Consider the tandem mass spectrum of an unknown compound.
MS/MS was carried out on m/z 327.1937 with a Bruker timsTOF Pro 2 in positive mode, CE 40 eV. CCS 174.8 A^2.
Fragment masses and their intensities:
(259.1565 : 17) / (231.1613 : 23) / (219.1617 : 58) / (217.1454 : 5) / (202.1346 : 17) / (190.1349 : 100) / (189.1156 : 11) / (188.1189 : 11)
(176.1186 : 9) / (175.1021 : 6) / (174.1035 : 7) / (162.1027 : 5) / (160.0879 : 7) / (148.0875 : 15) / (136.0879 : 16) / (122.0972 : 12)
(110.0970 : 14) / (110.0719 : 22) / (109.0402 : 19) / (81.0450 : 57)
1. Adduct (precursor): [M+H]+
2. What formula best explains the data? C17H22N6O
3. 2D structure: O=C(Cn1cccn1)N1CC(c2nc(C3CC3)n[nH]2)C(C2CC2)C1
